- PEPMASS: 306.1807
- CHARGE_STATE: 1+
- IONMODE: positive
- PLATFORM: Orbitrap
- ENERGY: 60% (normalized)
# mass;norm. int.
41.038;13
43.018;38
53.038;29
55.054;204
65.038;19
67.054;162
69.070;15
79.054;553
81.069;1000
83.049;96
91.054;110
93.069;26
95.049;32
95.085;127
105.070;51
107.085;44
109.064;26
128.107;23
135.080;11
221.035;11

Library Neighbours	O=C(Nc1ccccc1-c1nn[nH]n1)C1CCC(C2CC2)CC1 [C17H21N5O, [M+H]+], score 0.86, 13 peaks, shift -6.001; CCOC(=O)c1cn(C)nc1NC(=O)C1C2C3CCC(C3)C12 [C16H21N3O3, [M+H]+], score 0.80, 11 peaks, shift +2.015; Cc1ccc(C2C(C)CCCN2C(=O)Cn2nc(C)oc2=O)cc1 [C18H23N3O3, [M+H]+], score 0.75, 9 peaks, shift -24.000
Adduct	[M+H]+
Neutral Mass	305.1739
Candidate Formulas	C14H25F2N3S (-1.0 ppm), C11H24ClN7O (+1.1 ppm), C16H23N3O3 (-1.7 ppm); 8 CHNOPSFCl formulas within 5 ppm
Formula	C16H23N3O3
Precursor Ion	C16H24N3O3+
Groups	amide, pyrrolidine
Smiles	C=CCC1(C(=O)N2CCC(c3nc(C)no3)C2)CCOCC1
